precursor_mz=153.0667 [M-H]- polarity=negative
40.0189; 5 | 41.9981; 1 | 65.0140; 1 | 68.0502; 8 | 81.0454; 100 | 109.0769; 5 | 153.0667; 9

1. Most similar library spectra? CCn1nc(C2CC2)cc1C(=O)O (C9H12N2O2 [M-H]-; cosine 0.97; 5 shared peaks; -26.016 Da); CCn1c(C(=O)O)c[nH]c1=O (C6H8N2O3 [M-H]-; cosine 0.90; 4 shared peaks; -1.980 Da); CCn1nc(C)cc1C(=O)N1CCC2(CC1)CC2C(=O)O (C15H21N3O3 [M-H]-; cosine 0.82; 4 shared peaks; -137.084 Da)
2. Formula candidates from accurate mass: C7H10N2O2 (-1.6 ppm)
3. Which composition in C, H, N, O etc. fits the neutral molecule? C7H10N2O2
4. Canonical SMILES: C(=O)(O)c1cc(C)nn1CC
5. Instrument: Orbitrap ID-X, MSn scans merged into one pseudo-MS2
6. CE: NCE 15/20/40/60 merged
